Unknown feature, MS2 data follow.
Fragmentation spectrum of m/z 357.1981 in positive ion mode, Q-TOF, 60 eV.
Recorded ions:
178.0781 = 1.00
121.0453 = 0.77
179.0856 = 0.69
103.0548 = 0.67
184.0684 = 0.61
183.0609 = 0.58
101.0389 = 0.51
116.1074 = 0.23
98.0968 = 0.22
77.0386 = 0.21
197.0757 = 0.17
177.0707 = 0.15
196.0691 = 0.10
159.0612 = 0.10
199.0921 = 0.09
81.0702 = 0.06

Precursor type [M+H]+; M(neutral) = 357.1981 - 1.0073 = 356.1908 Da.
Got 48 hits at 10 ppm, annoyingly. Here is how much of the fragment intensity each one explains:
C21H25FN2O2 +2.3 ppm, 100%
C21H28N2OS -4.0 ppm, 73%
C14H22F2N8O +6.6 ppm, 84%
C16H23F3N6 -7.9 ppm, 83%
Assigned: C21H25FN2O2; ppm error +2.3; rings + double bonds 10.
Formulas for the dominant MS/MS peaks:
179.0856 C14H11+, loss of C7H15FN2O2
178.0781 C14H10+, loss of C7H16FN2O2
121.0453 C8H6F+, loss of C13H20N2O2
103.0548 C8H7+, loss of C13H19FN2O2
101.0389 C8H5+, loss of C13H21FN2O2
The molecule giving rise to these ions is O=C(NC(Cc1ccccc1)c1ccccc1F)N1CCC(CO)CC1 (C21H25FN2O2).
